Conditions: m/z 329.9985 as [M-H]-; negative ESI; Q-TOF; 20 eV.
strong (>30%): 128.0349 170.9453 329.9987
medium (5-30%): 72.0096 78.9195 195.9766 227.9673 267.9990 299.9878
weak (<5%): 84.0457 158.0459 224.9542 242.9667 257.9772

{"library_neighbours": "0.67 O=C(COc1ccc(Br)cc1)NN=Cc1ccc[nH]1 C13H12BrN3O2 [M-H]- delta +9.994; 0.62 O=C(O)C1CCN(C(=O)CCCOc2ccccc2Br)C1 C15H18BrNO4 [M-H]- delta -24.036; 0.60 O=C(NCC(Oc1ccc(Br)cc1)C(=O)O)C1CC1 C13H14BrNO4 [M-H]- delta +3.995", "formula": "C12H14BrNO5", "fragments": "299.9878 C11H11BrNO4-, 170.9453 C6H4BrO-, 128.0349 C5H6NO3-", "neutral_losses": "CH2O (formaldehyde) to 299.9878", "smiles": "CC(Oc1ccccc1Br)C(=O)NC(CO)C(=O)O", "name": "2-[2-(2-bromophenoxy)propanamido]-3-hydroxypropanoic acid"}
